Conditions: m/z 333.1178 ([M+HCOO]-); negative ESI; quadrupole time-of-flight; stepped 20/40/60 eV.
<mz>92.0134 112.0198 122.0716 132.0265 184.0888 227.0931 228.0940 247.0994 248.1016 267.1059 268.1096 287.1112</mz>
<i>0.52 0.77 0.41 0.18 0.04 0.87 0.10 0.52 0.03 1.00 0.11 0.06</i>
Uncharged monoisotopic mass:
288.1198
Composition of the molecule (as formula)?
C12H15F3N4O
What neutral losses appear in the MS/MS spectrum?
CH2O2 (formic acid from the adduct) to 287.1112
RDBE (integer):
6
Compound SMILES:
Cc1cc(N2CC(C(N)=O)C(C(F)(F)F)C2)nc(C)n1
